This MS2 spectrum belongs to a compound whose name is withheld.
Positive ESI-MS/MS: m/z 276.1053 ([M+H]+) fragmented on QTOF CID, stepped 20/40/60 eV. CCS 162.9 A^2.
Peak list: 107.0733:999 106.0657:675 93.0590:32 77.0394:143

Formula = C15H17NO2S
Smiles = CCc1ccc(S(=O)(=O)N(C)c2ccccc2)cc1
